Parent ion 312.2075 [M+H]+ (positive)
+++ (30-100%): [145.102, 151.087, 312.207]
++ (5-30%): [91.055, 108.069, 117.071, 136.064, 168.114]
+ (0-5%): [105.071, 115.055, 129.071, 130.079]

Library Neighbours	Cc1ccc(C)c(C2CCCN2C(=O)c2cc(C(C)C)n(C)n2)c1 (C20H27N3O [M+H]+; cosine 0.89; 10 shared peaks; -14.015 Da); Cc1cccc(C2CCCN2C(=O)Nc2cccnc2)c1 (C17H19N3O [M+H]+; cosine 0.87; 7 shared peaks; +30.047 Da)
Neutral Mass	311.1998
Formula	C19H25N3O
Fragments	168.114 C8H14N3O+, 151.087 C8H11N2O+, 145.102 C11H13+, 136.064 C7H8N2O+, 117.071 C9H9+, 108.069 C6H8N2+, 105.071 C8H9+, 91.055 C7H7+
Rdbe	9
Groups	amide, benzene ring, pyrazole
Smiles	CC(C)c1cc(C(=O)NCC2CCCc3ccccc32)nn1C
Name	1-methyl-5-(propan-2-yl)-N-[(1,2,3,4-tetrahydronaphthalen-1-yl)methyl]-1H-pyrazole-3-carboxamide
Instrument	Bruker timsTOF Pro 2
Collision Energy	stepped 20/40/60 eV
Ccs	177.2
